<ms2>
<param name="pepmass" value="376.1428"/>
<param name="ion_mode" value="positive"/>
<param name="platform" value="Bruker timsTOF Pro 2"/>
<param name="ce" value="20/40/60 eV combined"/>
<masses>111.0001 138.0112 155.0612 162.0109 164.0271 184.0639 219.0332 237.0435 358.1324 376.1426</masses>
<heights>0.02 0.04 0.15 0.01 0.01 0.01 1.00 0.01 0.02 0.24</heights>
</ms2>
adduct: [M+H]+
candidate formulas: C19H22ClN3O3 (+1.5 ppm), C17H26FNO3S2 (+4.6 ppm), C12H18F5N5O3 (+6.8 ppm); 99 CHNOPSFCl formulas within 10 ppm
formula: C19H22ClN3O3
fragments: 219.0332 C11H8ClN2O+, 155.0612 C10H7N2+
groups: carboxylic acid, amide, benzene ring, piperidine, pyrazole, aryl chloride
smiles: C1CC(CCC(=O)O)CN(C(=O)c2nn(-c3ccccc3Cl)cc2C)C1
